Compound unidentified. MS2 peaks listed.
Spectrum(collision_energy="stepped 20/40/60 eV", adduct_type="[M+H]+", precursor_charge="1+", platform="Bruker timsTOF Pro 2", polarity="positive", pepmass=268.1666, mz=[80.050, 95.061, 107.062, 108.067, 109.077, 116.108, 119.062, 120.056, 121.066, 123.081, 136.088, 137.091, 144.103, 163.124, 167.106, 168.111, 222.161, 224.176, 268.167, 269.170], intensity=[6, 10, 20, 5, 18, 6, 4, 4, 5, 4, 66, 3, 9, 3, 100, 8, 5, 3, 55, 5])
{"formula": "C13H21N3O3", "smiles": "CCCC(C(=O)O)N1CCOC(c2cnn(C)c2)C1"}
